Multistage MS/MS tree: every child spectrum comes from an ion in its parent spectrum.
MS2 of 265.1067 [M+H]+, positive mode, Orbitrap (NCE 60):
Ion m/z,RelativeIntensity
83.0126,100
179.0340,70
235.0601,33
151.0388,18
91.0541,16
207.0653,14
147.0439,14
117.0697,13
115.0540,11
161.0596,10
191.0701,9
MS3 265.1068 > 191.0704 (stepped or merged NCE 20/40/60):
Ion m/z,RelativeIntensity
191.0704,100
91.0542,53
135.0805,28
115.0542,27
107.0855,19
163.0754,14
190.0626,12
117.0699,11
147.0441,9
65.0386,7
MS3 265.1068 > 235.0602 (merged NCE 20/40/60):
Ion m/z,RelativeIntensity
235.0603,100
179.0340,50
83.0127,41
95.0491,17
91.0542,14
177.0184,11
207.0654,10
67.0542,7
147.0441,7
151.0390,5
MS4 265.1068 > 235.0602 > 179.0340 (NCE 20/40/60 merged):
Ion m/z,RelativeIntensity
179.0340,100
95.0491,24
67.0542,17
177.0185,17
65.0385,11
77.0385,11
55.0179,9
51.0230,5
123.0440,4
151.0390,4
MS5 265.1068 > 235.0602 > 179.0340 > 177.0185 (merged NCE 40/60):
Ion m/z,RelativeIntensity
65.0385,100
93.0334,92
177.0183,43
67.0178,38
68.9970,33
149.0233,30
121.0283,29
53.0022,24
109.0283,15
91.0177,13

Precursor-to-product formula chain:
C14H17O5+ -(C3H6O2)-> C11H11O3+
C14H17O5+ -(C2H6)-> C12H11O5+ -(C3H4O)-> C9H7O4+ -(H2)-> C9H5O4+
Give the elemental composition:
C14H16O5
State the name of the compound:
4,7,8-trimethoxy-3,5-dimethylchromen-2-one
Translate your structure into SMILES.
COc1cc(C)c2c(OC)c(C)c(=O)oc2c1OC
Which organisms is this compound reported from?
Leucas inflata, Juniperus sabina
